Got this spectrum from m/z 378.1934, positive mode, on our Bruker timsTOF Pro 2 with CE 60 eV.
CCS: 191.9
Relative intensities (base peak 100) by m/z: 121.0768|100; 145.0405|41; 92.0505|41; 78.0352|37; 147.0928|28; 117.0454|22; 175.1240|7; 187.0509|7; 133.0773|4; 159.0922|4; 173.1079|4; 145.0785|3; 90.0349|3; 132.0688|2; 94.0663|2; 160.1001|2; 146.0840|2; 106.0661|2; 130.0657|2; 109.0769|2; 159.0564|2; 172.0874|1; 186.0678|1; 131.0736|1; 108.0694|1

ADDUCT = [M+H]+
NEUTRAL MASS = 377.1852
PRECURSOR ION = C21H24N5O2+
FRAGMENTS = 187.0509 C10H7N2O2+; 175.1240 C11H15N2+; 147.0928 C9H11N2+; 145.0405 C8H5N2O+; 121.0768 C7H9N2+; 117.0454 C7H5N2+; 92.0505 C6H6N+; 78.0352 C5H4N+
FORMULA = C21H23N5O2
RDBE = 13
GROUPS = amide, pyridine, piperidine
SMILES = N1(c2cccc(C)n2)CCC(NC(=O)c2c(-c3ccccn3)noc2C)CC1
